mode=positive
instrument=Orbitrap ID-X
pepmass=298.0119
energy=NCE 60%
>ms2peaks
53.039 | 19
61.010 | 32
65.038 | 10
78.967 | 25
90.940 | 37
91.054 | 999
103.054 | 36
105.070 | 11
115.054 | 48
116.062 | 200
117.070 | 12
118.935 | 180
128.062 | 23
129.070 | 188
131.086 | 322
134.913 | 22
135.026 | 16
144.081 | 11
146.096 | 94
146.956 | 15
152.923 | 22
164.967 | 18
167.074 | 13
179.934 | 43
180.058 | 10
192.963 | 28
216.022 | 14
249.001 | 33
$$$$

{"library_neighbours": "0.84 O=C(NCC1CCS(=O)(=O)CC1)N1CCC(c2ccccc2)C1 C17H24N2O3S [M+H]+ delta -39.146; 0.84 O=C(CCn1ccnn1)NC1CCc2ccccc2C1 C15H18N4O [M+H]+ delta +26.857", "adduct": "[M+H]+", "neutral_mass": "297.0049", "candidate_formulas": "C13H12ClNOS2 (-0.9 ppm), C12H4N5O3P (-1.9 ppm), C7H4F4N5O2P (+2.5 ppm), C10H4F5NO4 (-4.8 ppm); 34 CHNOPSFCl formulas within 5 ppm", "formula": "C13H12ClNOS2", "fragments": "131.086 C10H11+, 116.062 C9H8+, 91.054 C7H7+", "smiles": "CC1c2ccccc2CCN1c1ssc(=O)c1Cl"}
